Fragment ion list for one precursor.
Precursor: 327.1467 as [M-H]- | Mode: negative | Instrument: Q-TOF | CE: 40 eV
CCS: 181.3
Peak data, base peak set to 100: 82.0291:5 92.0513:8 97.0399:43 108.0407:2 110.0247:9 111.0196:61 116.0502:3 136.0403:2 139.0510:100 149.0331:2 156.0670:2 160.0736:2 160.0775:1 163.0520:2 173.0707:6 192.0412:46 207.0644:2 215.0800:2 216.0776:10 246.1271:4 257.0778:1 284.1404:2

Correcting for [M-H]-, the parent compound comes out at 327.1467 + 1.0073 = 328.1540 Da.
Searched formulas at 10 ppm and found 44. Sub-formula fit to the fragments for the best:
C17H20N4O3 +1.3 ppm, 99%
C15H25N2O4P -3.7 ppm, 99%
C12H21ClN8O +3.9 ppm, 99%
C11H21N8O2P +4.5 ppm, 99%
C10H17FN10O2 +6.0 ppm, 99%
Result: C17H20N4O3 (+1.3 ppm, RDBE 10). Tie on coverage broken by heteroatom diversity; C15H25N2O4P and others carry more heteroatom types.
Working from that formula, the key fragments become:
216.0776 C11H10N3O2-, loss of C6H9NO
192.0412 C8H6N3O3-, loss of C9H13N
173.0707 C10H9N2O-, loss of C7H10N2O2
139.0510 C6H7N2O2-, loss of C11H12N2O
111.0196 C4H3N2O2-, loss of C13H16N2O
110.0247 C5H4NO2-, loss of C12H15N3O
97.0399 C4H5N2O-, loss of C13H14N2O2
92.0513 C6H6N-, loss of C11H13N3O3
82.0291 C4H4NO-, loss of C13H15N3O2
Substructure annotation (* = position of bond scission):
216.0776 *NC(=O)N(*)C1CCN(c2ccccc2)C1=O
173.0707 *N(*)C1CCN(c2ccccc2)C1=O
111.0196 *C(=O)Nc1cc(*)no1
97.0399 *Nc1cc(C)no1
Pretty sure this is 3-ethyl-1-(3-methyl-1,2-oxazol-5-yl)-3-(2-oxo-1-phenylpyrrolidin-3-yl)urea, C17H20N4O3, SMILES CCN(C(=O)Nc1cc(C)no1)C1CCN(c2ccccc2)C1=O.
